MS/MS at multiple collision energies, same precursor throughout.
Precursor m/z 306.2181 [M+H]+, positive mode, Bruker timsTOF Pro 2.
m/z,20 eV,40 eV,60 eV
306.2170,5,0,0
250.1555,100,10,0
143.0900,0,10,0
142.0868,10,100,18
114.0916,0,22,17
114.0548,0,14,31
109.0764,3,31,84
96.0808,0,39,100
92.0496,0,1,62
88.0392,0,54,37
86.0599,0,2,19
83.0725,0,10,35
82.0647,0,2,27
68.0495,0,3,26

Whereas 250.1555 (C13H20N3O2+) is the most intense fragment under gentle conditions, 96.0808 (C6H10N+) prevails under harsh ones.
fragments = 250.1555 C13H20N3O2+; 142.0868 C7H12NO2+; 114.0916 C6H12NO+; 114.0548 C5H8NO2+; 109.0764 C6H9N2+; 96.0808 C6H10N+; 92.0496 C6H6N+; 88.0392 C3H6NO2+
formula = C17H27N3O2
smiles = C1CC(Nc2cccc(C)n2)CCN1CC(=O)OC(C)(C)C
